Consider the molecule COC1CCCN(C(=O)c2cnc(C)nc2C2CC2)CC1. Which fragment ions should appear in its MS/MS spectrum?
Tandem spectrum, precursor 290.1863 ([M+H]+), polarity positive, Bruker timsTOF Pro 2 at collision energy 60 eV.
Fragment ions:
65.0386	35	C5H5+
67.0544	19	C5H7+
77.0385	100	C6H5+
79.0542	21	C6H7+
92.0494	52	C6H6N+
93.0337	15	C6H5O+
94.0651	65	C6H8N+
96.0810	23	C6H10N+
120.0443	19	C7H6NO+
121.0765	23	C7H9N2+
122.0604	32	C7H8NO+
132.0688	14	C8H8N2+
133.0764	25	C8H9N2+
135.0915	15	C8H11N2+
145.0762	15	C9H9N2+
161.0707	16	C9H9N2O+
